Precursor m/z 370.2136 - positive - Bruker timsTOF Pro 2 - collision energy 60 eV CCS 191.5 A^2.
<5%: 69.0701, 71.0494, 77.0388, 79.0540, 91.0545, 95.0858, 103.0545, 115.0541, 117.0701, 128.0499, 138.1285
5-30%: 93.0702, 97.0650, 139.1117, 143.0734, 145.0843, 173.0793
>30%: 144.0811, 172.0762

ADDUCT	[M+H]+
NEUTRAL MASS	369.2052
PRECURSOR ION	C21H28N3O3+
FRAGMENTS	172.0762 C11H10NO+, 144.0811 C10H10N+, 97.0650 C6H9O+
DIAGNOSTIC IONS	77.0388 = phenyl
FORMULA	C21H27N3O3
RDBE	10
GROUPS	urea, benzene ring, pyridine
SMILES	Cn1c(=O)c(CNC(=O)N2CC(C)(C)C2C2CCCO2)cc2ccccc21
